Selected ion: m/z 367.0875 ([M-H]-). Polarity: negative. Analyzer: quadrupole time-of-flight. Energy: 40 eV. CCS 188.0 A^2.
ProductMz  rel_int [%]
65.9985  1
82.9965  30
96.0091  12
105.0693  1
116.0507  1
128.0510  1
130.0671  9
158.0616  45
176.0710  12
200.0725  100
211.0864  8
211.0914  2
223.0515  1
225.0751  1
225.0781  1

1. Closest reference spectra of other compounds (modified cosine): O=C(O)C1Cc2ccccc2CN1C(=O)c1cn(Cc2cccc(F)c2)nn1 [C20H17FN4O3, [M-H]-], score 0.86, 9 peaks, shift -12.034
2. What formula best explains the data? C18H16N4O3S
3. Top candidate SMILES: c1ccc2c(c1)CN(C(=O)c1cn(Cc3cccs3)nn1)C(C(=O)O)C2
4. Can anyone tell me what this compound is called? 2-{1-[(thiophen-2-yl)methyl]-1H-1,2,3-triazole-4-carbonyl}-1,2,3,4-tetrahydroisoquinoline-3-carboxylic acid
